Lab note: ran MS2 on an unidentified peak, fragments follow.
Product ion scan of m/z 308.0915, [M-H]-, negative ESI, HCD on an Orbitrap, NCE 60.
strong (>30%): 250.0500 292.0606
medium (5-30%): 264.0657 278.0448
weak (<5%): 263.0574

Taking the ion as [M-H]-, the neutral mass is 308.0915 + 1.0073 = 309.0988 Da.
Even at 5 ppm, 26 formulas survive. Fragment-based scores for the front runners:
C8H13F2N7O4 -3.0 ppm, 100%
C16H17F2NOS -3.6 ppm, 100%
C10H16F5NO4 -3.8 ppm, 100%
C18H15NO4 -4.3 ppm, 100%
C9H17FN5O4P -4.7 ppm, 100%
Parsimony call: C18H15NO4 (-4.3 ppm, RDBE 12) beats C8H13F2N7O4, which covers the fragments equally but needs more heteroatom kinds.
Assigned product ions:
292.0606 C17H10NO4-, loss of CH4
278.0448 C16H8NO4-, loss of C2H6
264.0657 C16H10NO3-, loss of C2H4O
250.0500 C15H8NO3-, loss of C3H6O
Putative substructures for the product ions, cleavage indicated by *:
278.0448 *Oc1cc2[nH]cc(C(=O)c3ccccc3)c(=O)c2cc1O*
The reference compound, COc1cc2[nH]cc(C(=O)c3ccccc3)c(=O)c2cc1OC, has the formula C18H15NO4.
